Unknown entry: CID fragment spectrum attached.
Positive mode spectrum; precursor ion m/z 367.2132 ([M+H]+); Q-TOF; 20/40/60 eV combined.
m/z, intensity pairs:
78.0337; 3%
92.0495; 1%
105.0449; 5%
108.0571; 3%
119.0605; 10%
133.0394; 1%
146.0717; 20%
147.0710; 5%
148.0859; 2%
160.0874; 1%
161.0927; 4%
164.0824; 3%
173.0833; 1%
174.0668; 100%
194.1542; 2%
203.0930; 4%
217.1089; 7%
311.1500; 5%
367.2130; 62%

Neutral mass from [M+H]+: 367.2132 - 1.0073 = 366.2059 Da.
Elemental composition C21H26N4O2 (+0.9 ppm, RDBE 11), picked from 40 formulas within 10 ppm.
Diagnostic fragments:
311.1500 C17H19N4O2+, loss of butene (C4H8)
217.1089 C11H13N4O+, loss of C10H14O
203.0930 C10H11N4O+, loss of C11H16O
174.0668 C9H8N3O+, loss of C12H19NO
146.0717 C8H8N3+, loss of C13H19NO2
Product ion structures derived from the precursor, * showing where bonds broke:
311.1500 *c1ccc(OCCNC(=O)c2cnc3cc(C)nn3c2C)cc1
217.1089 *CCNC(=O)c1cnc2cc(C)nn2c1C
203.0930 *CNC(=O)c1cnc2cc(C)nn2c1C
174.0668 *C(=O)c1cnc2cc(C)nn2c1C
The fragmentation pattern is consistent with O(CCNC(=O)c1cnc2cc(C)nn2c1C)c1ccc(C(C)(C)C)cc1, formula C21H26N4O2.
